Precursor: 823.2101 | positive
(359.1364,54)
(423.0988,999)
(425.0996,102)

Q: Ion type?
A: [2M+Na]+
Q: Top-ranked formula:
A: C20H20N2O5S
Q: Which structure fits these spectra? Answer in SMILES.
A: COc1ccccc1NS(=O)(=O)c1cc(C(=O)NCc2ccco2)ccc1C
Q: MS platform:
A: Bruker timsTOF Pro 2
Q: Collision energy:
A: 40 eV
Q: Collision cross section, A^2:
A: 260.8
